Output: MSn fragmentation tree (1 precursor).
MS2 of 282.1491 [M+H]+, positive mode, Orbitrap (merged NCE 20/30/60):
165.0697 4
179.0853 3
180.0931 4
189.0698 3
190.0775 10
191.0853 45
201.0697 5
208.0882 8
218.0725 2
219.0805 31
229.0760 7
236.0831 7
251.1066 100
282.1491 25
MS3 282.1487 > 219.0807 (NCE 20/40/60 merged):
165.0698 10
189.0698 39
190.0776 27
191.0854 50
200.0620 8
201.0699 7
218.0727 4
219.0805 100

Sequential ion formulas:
C18H20NO2+ -(C2H9NO)-> C16H11O+
Q: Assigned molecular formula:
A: C18H19NO2
Q: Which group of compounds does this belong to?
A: Alkaloids and derivatives > Aporphines
Q: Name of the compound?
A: (-)-Lirinidine
Q: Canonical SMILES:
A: COc1cc2c3c(c1O)-c1ccccc1CC3N(C)CC2
